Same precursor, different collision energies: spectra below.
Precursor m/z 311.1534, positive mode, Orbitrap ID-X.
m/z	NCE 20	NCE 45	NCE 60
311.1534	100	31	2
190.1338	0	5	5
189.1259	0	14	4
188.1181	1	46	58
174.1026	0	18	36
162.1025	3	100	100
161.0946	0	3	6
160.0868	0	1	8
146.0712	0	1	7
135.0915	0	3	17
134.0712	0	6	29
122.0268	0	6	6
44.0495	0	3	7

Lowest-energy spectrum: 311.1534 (C14H23N4O2S+) on top. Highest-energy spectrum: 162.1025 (C9H12N3+) on top.
adduct: [M+H]+
formula: C14H22N4O2S
smiles: CS(=O)(=O)N(C)CC1CN(c2ncnc3c2CCCC3)C1
